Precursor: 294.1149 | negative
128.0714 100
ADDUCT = [M-H]-
NEUTRAL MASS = 295.1220
FORMULA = C15H18FNO4
FRAGMENTS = 128.0714 C6H10NO2-
GROUPS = carboxylic acid; amide; benzene ring; aryl fluoride
SMILES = O=C(NCC(C(=O)O)c1ccc(F)cc1)C1CCCCO1
INSTRUMENT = Bruker timsTOF Pro 2
COLLISION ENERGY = 20 eV
CCS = 241.8
